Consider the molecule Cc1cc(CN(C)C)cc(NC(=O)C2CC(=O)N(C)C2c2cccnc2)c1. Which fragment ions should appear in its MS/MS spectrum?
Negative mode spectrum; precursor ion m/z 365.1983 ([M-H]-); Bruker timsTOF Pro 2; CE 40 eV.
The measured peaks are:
ms2 = {365.2006: 15, 321.1540: 8, 245.1303: 29, 244.1228: 74, 217.1341: 44, 201.0659: 19, 186.0462: 3, 173.0716: 39, 163.1239: 100, 146.0625: 3, 144.0464: 5, 119.0743: 38, 118.0673: 70, 116.0501: 14, 112.0410: 15, 96.0107: 3}
CCS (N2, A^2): 201.7
